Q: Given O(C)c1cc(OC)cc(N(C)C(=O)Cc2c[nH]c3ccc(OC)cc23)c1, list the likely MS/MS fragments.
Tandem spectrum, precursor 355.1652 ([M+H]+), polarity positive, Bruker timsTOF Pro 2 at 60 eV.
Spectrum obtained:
m/z=89.039, I=2 "C7H5+"; m/z=90.047, I=5 "C7H6+"; m/z=96.081, I=2; m/z=110.061, I=6; m/z=117.058, I=56 "C8H7N+"; m/z=122.037, I=3 "C7H6O2+";
m/z=124.076, I=6 "C7H10NO+"; m/z=125.084, I=9 "C7H11NO+"; m/z=133.065, I=2; m/z=145.053, I=100 "C9H7NO+"; m/z=153.079, I=9 "C8H11NO2+"; m/z=160.076, I=87 "C10H10NO+";
m/z=168.103, I=7 "C9H14NO2+"
CCS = 188.4
